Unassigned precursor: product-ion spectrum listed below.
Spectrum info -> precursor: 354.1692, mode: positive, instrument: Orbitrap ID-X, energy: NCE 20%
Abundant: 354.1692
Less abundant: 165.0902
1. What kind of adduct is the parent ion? [M+H-H2O]+
2. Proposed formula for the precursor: C21H24NO4+
3. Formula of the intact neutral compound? C21H25NO5
4. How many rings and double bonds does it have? 10
5. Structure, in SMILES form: COc1cc2c(cc1OC)C1Cc3ccc(OC)c(OC)c3C[N+]1([O-])CC2
6. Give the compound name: Corynoxidine
